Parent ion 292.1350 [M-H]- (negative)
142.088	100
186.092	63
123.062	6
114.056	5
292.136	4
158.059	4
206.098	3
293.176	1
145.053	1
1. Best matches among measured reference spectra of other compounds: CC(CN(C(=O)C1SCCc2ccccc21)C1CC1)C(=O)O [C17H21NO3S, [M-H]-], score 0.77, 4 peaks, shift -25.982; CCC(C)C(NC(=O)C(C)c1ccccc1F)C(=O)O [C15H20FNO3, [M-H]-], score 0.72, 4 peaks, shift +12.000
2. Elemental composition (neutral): C16H20FNO3
3. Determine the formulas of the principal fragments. 186.092 C12H12NO-, 142.088 C7H12NO2-, 123.062 C8H8F-
4. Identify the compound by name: 3-[N-cyclopropyl-2-(2-fluorophenyl)propanamido]-2-methylpropanoic acid
5. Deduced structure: CC(CN(C(=O)C(C)c1ccccc1F)C1CC1)C(=O)O
6. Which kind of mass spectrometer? Bruker timsTOF Pro 2
7. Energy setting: 20 eV
8. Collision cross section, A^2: 178.6
